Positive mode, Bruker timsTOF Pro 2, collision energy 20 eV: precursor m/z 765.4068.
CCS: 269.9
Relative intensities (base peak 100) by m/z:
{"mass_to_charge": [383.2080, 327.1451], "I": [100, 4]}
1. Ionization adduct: [2M+H]+
2. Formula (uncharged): C21H26N4O3
3. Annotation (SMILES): Cc1c(C(=O)N2CCc3c(cccc3N3CCOC3=O)C2)cnn1C(C)(C)C
4. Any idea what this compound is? 3-[2-(1-tert-butyl-5-methyl-1H-pyrazole-4-carbonyl)-1,2,3,4-tetrahydroisoquinolin-5-yl]-1,3-oxazolidin-2-one
